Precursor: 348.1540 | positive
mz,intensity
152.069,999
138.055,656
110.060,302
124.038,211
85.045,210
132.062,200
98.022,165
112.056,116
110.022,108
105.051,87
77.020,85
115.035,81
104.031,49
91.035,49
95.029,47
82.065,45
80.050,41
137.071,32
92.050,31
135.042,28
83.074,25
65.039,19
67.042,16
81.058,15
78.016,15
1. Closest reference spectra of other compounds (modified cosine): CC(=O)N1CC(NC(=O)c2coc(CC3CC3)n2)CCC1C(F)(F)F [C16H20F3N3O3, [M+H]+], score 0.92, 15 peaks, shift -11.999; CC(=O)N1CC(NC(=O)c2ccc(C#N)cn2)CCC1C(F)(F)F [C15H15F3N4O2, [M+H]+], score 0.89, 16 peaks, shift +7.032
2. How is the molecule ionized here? [M+H]+
3. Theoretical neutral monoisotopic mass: 347.1457
4. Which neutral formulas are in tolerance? C16H24F2NO3P (+1.5 ppm), C12H22ClN7O3 (-1.6 ppm), C15H20F3N3O3 (+3.0 ppm), C10H21N9O3S (-6.0 ppm), C10H27ClN5O4P (-6.3 ppm); 61 CHNOPSFCl formulas within 10 ppm
5. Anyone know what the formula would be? C15H20F3N3O3
6. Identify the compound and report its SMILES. CCCc1nc(C(=O)NC2CCC(C(F)(F)F)N(C(C)=O)C2)co1
7. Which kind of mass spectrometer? Bruker timsTOF Pro 2
8. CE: 60 eV
9. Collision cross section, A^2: 172.2
